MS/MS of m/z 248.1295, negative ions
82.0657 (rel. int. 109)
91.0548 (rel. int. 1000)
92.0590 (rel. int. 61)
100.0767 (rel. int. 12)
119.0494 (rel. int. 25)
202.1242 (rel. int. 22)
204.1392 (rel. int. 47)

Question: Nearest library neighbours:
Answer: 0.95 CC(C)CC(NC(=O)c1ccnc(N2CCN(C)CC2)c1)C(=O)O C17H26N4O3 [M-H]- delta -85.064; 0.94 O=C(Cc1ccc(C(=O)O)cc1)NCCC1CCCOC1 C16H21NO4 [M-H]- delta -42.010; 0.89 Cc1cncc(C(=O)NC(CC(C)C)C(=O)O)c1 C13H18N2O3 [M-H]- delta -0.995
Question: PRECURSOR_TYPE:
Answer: [M-H]-
Question: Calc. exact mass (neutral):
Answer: 249.1365
Question: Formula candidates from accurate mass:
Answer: C14H19NO3 (+1.1 ppm), C12H21F2NS (+2.0 ppm), C9H20ClN5O (+4.6 ppm), C8H20N5O2P (+5.3 ppm), C7H16FN7O2 (+7.3 ppm); 8 CHNOPSFCl formulas within 10 ppm
Question: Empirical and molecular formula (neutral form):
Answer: C14H19NO3
Question: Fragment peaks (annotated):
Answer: 204.1392 C13H18NO-; 91.0548 C7H7-; 82.0657 C5H8N-
Question: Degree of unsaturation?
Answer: 6
Question: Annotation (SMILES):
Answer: Cc1ccccc1C(=O)NC(CC(C)C)C(=O)O
Question: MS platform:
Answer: Bruker timsTOF Pro 2
Question: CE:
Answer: 40 eV
Question: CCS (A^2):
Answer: 164.4
